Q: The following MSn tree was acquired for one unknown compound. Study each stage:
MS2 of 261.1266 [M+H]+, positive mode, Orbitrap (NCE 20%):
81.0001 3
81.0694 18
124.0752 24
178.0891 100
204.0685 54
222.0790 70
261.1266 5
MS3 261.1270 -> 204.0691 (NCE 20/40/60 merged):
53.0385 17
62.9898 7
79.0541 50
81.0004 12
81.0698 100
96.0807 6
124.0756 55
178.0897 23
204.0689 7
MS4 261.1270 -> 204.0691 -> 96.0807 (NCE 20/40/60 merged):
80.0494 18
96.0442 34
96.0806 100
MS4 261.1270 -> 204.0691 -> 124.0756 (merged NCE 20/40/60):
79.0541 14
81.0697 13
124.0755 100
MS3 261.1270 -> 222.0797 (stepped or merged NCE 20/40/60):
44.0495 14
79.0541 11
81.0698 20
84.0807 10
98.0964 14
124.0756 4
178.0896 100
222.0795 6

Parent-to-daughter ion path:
C11H21N2O3S+ -(C3H7N)-> C8H14NO3S+ -(C2H4O3S)-> C6H10N+
C11H21N2O3S+ -(C3H7N)-> C8H14NO3S+ -(CH4O2S)-> C7H10NO+
1. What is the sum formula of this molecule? C11H20N2O3S
2. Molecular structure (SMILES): CS(=O)(=O)CC1CCCN(C(=O)NC2CC2)C1
